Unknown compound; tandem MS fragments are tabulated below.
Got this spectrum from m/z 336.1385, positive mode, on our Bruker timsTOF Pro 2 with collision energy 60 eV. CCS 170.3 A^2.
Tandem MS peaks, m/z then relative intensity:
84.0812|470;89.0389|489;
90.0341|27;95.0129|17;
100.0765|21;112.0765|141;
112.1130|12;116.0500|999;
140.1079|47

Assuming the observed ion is [M+H]+, M is 336.1385 - 1.0073 = 335.1312 Da.
Formula: C16H21N3O3S, +2.6 ppm, RDBE 8 (one of 59 candidates at 10 ppm).
Identify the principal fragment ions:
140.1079 C8H14NO+, loss of C8H8N2O2S
116.0500 C8H6N+, loss of C8H16N2O3S
112.0765 C6H10NO+, loss of C10H12N2O2S
89.0389 C7H5+, loss of C9H17N3O3S
84.0812 C5H10N+, loss of C11H12N2O3S; tetrahydropyridinium (piperidine type)
Formula C16H21N3O3S - structure N#Cc1cccc(CS(=O)(=O)NCCCN2CCCCC2=O)c1.
